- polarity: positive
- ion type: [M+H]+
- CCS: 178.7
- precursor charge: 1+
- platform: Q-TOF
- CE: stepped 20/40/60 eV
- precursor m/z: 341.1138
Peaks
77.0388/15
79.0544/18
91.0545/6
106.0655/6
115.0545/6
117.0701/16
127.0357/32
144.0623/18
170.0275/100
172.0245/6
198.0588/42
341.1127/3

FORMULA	C16H18F2N2O2S
GROUPS	secondary amine, sulfonamide, benzene ring, aryl fluoride
SMILES	CCC(NCc1cc(F)ccc1F)c1cccc(S(N)(=O)=O)c1
